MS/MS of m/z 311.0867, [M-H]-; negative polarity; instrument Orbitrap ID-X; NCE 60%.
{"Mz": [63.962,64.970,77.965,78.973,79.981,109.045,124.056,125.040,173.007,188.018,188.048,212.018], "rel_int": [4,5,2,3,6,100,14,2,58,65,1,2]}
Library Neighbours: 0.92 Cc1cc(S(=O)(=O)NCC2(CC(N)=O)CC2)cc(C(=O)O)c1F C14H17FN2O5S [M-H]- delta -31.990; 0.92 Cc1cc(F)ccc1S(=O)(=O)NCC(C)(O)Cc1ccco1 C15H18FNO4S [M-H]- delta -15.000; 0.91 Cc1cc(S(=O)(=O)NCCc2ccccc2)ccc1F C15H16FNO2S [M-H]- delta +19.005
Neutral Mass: 312.0944
Candidate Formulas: C12H19F3N2S2 (-0.6 ppm), C14H17FN2O3S (-1.3 ppm), C8H18FN6O2PS (+2.0 ppm); 28 CHNOPSFCl formulas within 5 ppm
Formula: C14H17FN2O3S
Smiles: Cc1cc(F)ccc1S(=O)(=O)NCC(O)c1cccn1C
